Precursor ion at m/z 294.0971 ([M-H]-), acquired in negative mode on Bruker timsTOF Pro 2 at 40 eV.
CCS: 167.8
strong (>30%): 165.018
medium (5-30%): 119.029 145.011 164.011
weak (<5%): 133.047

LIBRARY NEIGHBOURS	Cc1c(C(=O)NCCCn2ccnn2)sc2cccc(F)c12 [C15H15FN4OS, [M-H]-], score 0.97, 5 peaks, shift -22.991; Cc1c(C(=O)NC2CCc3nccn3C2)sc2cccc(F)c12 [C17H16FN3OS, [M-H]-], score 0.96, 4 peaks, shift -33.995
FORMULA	C15H18FNO2S
PRECURSOR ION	C15H17FNO2S-
RDBE	7
SMILES	Cc1c(C(=O)NC(C)(C)CCO)sc2cccc(F)c12
